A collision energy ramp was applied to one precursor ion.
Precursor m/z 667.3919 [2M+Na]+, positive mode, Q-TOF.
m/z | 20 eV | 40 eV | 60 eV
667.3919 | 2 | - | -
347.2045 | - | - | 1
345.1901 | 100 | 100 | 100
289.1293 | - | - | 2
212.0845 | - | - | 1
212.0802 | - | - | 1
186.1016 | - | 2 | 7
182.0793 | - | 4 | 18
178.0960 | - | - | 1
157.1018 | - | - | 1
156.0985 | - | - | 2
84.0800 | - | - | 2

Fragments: 345.1901 C16H26N4NaO3+; 182.0793 C7H13NNaO3+
Formula: C16H26N4O3
Smiles: c1(NC(=O)NCC(C)(O)CCOC)cc(C#N)cn1C(C)(C)C
